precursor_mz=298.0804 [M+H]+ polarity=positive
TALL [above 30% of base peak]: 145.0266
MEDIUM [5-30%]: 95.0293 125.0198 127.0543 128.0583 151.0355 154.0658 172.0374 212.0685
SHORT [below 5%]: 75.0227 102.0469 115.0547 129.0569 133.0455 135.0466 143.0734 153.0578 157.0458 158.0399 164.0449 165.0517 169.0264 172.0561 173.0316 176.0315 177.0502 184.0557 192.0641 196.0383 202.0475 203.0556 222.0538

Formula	C13H10F3N3O2
Smiles	O=C(O)c1nnn(-c2cccc(C(F)(F)F)c2)c1C1CC1
Instrument	Bruker timsTOF Pro 2
Collision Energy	60 eV
Ccs	161.9
